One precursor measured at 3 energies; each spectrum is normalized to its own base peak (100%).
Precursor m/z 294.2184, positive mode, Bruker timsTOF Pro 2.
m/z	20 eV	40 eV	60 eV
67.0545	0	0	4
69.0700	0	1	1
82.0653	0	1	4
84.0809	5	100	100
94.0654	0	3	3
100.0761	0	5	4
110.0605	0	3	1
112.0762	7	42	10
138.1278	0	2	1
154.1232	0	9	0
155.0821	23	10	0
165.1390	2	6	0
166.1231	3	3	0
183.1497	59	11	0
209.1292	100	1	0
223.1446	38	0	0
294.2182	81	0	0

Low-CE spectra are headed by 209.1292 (C11H17N2O2+); high-CE spectra are headed by 84.0809 (C5H10N+).
What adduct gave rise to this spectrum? [M+H]+
What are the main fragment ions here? 223.1446 C12H19N2O2+; 209.1292 C11H17N2O2+; 183.1497 C10H19N2O+; 155.0821 C7H11N2O2+; 112.0762 C6H10NO+; 84.0809 C5H10N+
What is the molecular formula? C16H27N3O2
Proper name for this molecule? N1-(cyclobutylmethyl)-N3-(cyclopropylmethyl)piperidine-1,3-dicarboxamide
Q: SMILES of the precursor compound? N1(C(=O)NCC2CCC2)CCCC(C(=O)NCC2CC2)C1
